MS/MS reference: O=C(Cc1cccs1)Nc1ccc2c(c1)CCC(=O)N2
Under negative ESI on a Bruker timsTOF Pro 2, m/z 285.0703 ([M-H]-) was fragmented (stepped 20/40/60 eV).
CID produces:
# LOW
161.071 [C9H9N2O-], 185.035
# MID
96.004 [C5H4S-], 97.012 [C5H5S-], 285.070 [C15H13N2O2S-]
# HIGH
187.051 [C10H7N2O2-]
Ion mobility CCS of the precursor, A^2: 172.0
